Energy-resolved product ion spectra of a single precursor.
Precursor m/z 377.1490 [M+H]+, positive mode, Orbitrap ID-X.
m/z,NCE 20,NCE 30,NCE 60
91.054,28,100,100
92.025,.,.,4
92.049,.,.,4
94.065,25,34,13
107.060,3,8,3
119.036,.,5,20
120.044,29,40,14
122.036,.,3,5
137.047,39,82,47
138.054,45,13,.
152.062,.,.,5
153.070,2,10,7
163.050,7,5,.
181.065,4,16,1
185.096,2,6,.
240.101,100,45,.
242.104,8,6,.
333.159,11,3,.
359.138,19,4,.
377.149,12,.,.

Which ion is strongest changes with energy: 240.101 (C15H14NO2+) at the low end, 91.054 (C7H7+) at the high end.
1. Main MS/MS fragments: 359.138 C22H19N2O3+; 333.159 C21H21N2O2+; 240.101 C15H14NO2+; 181.065 C13H9O+; 138.054 C7H8NO2+; 137.047 C7H7NO2+; 120.044 C7H6NO+; 119.036 C7H5NO+
2. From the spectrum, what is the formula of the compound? C22H20N2O4
3. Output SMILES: COc1cc(C=NNc2ccccc2C(=O)O)ccc1OCc1ccccc1
